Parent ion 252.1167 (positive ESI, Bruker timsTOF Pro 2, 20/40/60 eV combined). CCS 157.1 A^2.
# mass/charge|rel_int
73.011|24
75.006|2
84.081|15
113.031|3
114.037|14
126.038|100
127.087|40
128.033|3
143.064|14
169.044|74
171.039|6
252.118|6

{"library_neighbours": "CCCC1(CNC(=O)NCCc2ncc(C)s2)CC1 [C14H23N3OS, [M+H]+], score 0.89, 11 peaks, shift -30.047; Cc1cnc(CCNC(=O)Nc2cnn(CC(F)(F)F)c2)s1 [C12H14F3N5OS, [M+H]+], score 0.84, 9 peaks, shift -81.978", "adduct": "[M+H-H2O]+", "formula": "C12H19N3O2S", "groups": "alcohol; urea; thiazole", "smiles": "Cc1cnc(CCNC(=O)NCC(O)C2CC2)s1"}
